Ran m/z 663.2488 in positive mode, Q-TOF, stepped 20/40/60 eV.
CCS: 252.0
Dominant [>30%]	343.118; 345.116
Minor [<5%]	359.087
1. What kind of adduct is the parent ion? [2M+Na]+
2. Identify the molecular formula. C17H21ClN2O2
3. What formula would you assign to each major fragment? 343.118 C17H21ClN2NaO2+
